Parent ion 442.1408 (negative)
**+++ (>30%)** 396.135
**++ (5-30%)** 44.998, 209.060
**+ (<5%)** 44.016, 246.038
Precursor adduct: [M+HCOO]-
Determine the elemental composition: C24H19N3O3
What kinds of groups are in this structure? amide, ketone, benzene ring
SMILES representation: Cn1nc(CNC(=O)c2ccccc2C(=O)c2ccccc2)c2ccccc2c1=O
Instrument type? Orbitrap ID-X
Which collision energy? 20% (normalized)
